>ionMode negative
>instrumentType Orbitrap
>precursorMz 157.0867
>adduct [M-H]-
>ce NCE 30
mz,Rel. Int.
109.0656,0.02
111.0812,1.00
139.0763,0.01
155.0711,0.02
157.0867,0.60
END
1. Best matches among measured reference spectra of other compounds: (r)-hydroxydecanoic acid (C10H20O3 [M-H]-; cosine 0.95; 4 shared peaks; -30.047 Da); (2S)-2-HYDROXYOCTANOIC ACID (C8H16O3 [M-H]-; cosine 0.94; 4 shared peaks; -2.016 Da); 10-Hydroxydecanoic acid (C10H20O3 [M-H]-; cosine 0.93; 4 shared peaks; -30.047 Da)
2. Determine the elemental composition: C8H14O3
3. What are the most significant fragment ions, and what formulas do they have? 111.0812 C7H11O-
4. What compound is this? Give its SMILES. O=C(O)C(O)C1CCCCC1
